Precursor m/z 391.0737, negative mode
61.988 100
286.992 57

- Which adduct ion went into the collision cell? [M+Cl]-
- Give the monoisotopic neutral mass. 356.1040
- MolecularFormula: C18H17ClN4O2
- Suggested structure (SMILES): COc1cc(Cl)cc(C(=O)NCCc2cnn(-c3ccccc3)n2)c1
- Instrument: Orbitrap ID-X
- Which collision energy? stepped or merged NCE 15/20/60
